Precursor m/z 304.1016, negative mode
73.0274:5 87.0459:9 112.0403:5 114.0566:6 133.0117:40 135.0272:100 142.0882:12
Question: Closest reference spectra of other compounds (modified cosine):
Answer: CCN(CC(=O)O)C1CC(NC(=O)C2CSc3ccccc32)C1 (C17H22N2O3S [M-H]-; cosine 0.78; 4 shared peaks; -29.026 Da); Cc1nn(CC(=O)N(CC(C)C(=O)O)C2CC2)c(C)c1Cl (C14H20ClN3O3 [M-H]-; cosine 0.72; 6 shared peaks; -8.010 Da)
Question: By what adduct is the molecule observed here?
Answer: [M-H]-
Question: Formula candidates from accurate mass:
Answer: C10H18F3NO6 (+0.8 ppm), C16H19NO3S (+1.0 ppm), C9H19N7OS2 (-1.2 ppm), C10H21F2NO5S (-6.5 ppm), C8H18ClF2N5O3 (+7.4 ppm); 38 CHNOPSFCl formulas within 10 ppm
Question: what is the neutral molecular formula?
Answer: C16H19NO3S
Question: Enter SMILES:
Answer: CC(CN(C(=O)C1CSc2ccccc21)C1CC1)C(=O)O
Question: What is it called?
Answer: 3-[N-cyclopropyl-1-(2,3-dihydro-1-benzothiophen-3-yl)formamido]-2-methylpropanoic acid
Question: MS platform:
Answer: Bruker timsTOF Pro 2
Question: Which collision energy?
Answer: 60 eV
Question: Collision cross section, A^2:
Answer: 254.0
